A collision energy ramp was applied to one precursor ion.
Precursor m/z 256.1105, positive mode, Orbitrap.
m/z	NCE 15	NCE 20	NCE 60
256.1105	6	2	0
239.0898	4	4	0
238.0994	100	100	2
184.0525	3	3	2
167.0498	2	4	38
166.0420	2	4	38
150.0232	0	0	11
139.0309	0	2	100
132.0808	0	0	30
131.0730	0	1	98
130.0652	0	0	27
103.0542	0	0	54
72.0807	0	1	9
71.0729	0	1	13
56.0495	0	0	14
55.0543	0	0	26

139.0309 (C8H8Cl+) becomes the base peak at high energy, while 238.0994 (C13H17ClNO+) holds that role at low energy.
adduct	[M+H]+
fragments	238.0994 C13H17ClNO+, 166.0420 C9H9ClN+, 150.0232 C9H7Cl+, 139.0309 C8H8Cl+, 132.0808 C9H10N+, 131.0730 C9H9N+, 130.0652 C9H8N+, 103.0542 C8H7+
formula	C13H18ClNO2
class	Oxazinanes
smiles	c1c(Cl)cccc1C1(O)OCC(C)(C)NC1C
name	Radafaxine
